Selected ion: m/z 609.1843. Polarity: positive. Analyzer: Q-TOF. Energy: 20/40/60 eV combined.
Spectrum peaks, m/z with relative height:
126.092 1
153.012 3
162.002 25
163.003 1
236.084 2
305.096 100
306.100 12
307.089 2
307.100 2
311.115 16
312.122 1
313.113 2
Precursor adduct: [2M+H]+. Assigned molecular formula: C15H16N2O3S. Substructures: carboxylic acid; amide; benzene ring; piperidine; thiazole. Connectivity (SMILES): O=C(O)CC1CCN(C(=O)c2ccc3ncsc3c2)CC1.
